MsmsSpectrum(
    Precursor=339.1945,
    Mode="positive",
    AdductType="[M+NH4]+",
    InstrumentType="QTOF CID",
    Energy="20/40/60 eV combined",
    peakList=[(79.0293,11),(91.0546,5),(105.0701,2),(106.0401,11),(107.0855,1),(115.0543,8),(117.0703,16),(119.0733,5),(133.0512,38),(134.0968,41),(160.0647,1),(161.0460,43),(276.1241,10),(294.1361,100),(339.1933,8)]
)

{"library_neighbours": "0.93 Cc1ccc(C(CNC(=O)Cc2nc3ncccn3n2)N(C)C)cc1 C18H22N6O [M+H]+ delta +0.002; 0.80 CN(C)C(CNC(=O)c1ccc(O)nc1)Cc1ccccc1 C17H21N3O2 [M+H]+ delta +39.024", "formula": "C15H23N5OS", "groups": "urea; pyrazole; thiazole", "smiles": "CCC(NC(=O)NCc1c(C)nn(CC)c1C)c1nccs1"}
